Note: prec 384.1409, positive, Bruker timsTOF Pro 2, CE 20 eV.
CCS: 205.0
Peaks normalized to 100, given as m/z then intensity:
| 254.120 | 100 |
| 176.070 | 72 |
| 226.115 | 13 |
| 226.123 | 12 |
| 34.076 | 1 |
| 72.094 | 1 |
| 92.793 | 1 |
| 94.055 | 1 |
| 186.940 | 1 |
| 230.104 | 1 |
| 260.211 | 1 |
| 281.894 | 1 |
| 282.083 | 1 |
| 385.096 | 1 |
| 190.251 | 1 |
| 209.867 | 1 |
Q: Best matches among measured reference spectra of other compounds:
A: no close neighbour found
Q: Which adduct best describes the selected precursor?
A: [M+H]+
Q: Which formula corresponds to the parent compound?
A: C22H19F2NO3
Q: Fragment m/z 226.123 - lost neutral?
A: C7H4F2O2
Q: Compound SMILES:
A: CCOc1ccccc1NC(=O)C(Oc1ccc(F)cc1F)c1ccccc1
